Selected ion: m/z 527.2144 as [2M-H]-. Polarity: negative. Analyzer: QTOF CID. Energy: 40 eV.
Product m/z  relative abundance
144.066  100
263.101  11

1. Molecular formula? C13H16N2O4
2. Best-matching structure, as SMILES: O=C(O)CC1COCCN1C(=O)Cc1cccnc1
